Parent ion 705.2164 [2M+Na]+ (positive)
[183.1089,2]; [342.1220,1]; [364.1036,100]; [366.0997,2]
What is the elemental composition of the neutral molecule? C15H20ClN3O4
How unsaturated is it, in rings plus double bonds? 7
Instrument: Bruker timsTOF Pro 2
CE: 20 eV
CCS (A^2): 242.7
